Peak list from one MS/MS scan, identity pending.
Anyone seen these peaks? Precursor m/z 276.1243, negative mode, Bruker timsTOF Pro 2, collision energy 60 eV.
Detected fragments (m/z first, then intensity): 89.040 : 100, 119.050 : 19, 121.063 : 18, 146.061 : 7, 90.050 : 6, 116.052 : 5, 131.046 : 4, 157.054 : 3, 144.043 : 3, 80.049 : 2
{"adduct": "[M-H]-", "neutral_mass": "277.1314", "precursor_ion": "C15H18NO4-", "fragments": "146.061 C9H8NO-, 119.050 C8H7O-, 116.052 C8H6N-, 90.050 C7H6-, 89.040 C7H5-", "formula": "C15H19NO4", "smiles": "COCc1ccc(C(=O)N2CCCC(C(=O)O)C2)cc1"}
